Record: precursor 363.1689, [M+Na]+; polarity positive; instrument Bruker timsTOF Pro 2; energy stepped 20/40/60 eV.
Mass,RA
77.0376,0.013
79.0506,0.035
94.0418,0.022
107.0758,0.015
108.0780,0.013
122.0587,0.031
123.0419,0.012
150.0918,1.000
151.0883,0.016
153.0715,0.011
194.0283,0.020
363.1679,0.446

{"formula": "C20H24N2O3", "name": "rac-(3R,4R)-1-(1-ethyl-2,5-dimethyl-1H-pyrrole-3-carbonyl)-4-phenylpyrrolidine-3-carboxylic acid", "smiles": "c1ccccc1C1CN(C(=O)c2cc(C)n(CC)c2C)CC1C(=O)O"}
